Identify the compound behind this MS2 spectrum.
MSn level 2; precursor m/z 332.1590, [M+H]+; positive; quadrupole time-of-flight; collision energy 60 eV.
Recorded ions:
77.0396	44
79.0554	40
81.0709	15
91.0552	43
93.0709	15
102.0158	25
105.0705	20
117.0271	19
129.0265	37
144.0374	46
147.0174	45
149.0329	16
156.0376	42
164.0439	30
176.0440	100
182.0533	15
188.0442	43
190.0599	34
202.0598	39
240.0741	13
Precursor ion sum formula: C15H21F3N3O2+. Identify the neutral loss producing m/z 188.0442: C8H16O2. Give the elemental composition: C15H20F3N3O2. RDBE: 6. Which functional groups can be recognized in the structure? alcohol; aniline nitrogen; piperidine; pyrimidine; trifluoromethyl. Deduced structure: OCC1CCC2(CCOCC2)CN1c1nccc(C(F)(F)F)n1.
